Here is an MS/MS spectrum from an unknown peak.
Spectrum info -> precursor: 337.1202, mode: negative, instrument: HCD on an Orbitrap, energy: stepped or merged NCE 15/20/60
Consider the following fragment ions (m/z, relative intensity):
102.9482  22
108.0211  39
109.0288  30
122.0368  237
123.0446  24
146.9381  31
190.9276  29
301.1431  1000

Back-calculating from [M+Cl]-, 337.1202 - 34.9694 yields a neutral mass of 302.1508 Da.
At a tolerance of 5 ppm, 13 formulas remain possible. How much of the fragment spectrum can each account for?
C8H20F2N6O4 -2.0 ppm, 90%
C18H22O4 -3.3 ppm, 94%
C9H24FN4O4P -3.7 ppm, 90%
C18H22O4 accounts for the largest share of fragment intensity and is selected (-3.3 ppm, RDBE 8).
My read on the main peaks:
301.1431 C18H21O4-, loss of hydrogen chloride (ClH)
122.0368 C7H6O2-, loss of C11H16ClO2
109.0288 C6H5O2-, loss of C12H17ClO2
108.0211 C6H4O2-, loss of C12H18ClO2
Pathway, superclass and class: Shikimates and Phenylpropanoids; Lignans
The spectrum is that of Masoprocol, C18H22O4, SMILES C(C)(Cc1ccc(O)c(O)c1)C(C)Cc1ccc(O)c(O)c1.
